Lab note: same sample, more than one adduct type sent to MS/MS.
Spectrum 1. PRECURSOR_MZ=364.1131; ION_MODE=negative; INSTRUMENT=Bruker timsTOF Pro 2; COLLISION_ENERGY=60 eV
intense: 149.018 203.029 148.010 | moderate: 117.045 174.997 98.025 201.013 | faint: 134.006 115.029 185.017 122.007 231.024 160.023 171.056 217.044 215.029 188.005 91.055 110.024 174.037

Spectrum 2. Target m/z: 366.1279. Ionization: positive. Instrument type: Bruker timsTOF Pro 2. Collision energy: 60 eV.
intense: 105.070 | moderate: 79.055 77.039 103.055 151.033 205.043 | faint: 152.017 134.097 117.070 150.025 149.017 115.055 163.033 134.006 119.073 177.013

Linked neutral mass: 365.1204 from 364.1131 as [M-H]-, 365.1206 from 366.1279 as [M+H]+
Provide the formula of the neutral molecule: C20H19N3O2S. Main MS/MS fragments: from the [M+H]+ precursor, 151.033 C7H7N2S+; 105.070 C8H9+; 103.055 C8H7+; 79.055 C6H7+; 77.039 C6H5+. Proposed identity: N-(1,3-benzothiazol-5-yl)-5-oxo-1-(2-phenylethyl)pyrrolidine-3-carboxamide. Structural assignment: O=C(Nc1ccc2scnc2c1)C1CC(=O)N(CCc2ccccc2)C1.
